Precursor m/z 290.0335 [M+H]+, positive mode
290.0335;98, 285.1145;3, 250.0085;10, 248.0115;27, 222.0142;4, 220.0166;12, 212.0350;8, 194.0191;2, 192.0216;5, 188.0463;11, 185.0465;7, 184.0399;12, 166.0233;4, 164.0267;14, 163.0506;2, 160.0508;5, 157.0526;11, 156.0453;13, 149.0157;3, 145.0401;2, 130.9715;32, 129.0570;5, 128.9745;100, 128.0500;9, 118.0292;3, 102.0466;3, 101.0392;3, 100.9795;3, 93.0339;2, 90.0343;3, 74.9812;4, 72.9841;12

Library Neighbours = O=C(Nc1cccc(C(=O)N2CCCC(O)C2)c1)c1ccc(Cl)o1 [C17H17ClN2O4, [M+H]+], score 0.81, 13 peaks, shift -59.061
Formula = C13H8ClN3O3
Smiles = O=C(Nc1cccc(-c2nnco2)c1)c1ccc(Cl)o1
Instrument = Bruker timsTOF Pro 2
Collision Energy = 20/40/60 eV combined
Ccs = 167.1
